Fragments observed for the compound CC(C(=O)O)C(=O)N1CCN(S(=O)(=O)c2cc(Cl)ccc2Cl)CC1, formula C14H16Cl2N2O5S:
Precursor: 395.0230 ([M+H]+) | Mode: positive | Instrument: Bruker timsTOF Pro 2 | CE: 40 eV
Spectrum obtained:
# Strong (over 30%)
320.9862 [C11H11Cl2N2O3S+] 208.9229 [C6H3Cl2O2S+] 144.9611 [C6H3Cl2+] 127.0506 [C5H7N2O2+] 112.0634 [C5H8N2O+] 83.0131 [C4H3O2+]
Collision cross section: 182.5
